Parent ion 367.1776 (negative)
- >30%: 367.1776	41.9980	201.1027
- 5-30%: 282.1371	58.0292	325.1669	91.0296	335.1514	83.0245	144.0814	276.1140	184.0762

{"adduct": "[M-H]-", "candidate_formulas": "C20H24N4O3 (+0.1 ppm), C16H29FO8 (+0.6 ppm), C12H28N6O5S (+1.9 ppm), C17H25FN4O4 (-3.0 ppm); 31 CHNOPSFCl formulas within 5 ppm", "formula": "C20H24N4O3", "smiles": "c1ccc(CC)c2[nH]cc(CC(=O)N3CC(OC)CC3c3nnc(C)o3)c12", "instrument": "Orbitrap ID-X", "collision_energy": "30% (normalized)"}
